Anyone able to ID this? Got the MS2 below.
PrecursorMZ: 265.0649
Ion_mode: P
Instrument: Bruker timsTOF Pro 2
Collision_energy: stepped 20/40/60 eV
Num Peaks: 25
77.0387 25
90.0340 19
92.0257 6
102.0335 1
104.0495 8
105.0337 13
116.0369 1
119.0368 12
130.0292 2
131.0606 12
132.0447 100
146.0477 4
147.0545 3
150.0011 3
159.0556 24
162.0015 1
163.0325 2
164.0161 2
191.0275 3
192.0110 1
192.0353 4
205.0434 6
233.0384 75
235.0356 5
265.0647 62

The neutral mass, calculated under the [M+H]+ assumption, is 265.0649 - 1.0073 = 264.0576 Da.
Formula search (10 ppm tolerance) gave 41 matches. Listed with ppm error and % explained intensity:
C10H6F2N6O +1.9 ppm, 92%
C12H12N2O3S +2.9 ppm, 96%
C5H12F3N4O3P -8.7 ppm, 70%
m/z 163.0325: C8H7N2S+ (C12H12N2O3S); unassigned (C10H6F2N6O).
C12H12N2O3S accounts for the largest share of fragment intensity and is selected (+2.9 ppm, RDBE 8).
Assign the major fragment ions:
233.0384 C11H9N2O2S+, loss of methanol (CH4O)
205.0434 C10H9N2OS+, loss of C2H4O2
192.0353 C9H8N2OS+, loss of C3H5O2
159.0556 C9H7N2O+, loss of C3H6O2S
147.0545 C8H7N2O+, loss of C4H6O2S
146.0477 C8H6N2O+, loss of C4H7O2S
131.0606 C8H7N2+, loss of C4H6O3S
77.0387 C6H5+, loss of C6H8N2O3S; phenyl
Fragment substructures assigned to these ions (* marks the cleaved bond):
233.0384 *C(=O)CSc1nc2ccccc2c(=O)n1C
205.0434 *CSc1nc2ccccc2c(=O)n1C
192.0353 *Sc1nc2ccccc2c(=O)n1C
159.0556 *c1nc2ccccc2c(=O)n1C
Spectrum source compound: COC(=O)CSc1nc2ccccc2c(=O)n1C, C12H12N2O3S.
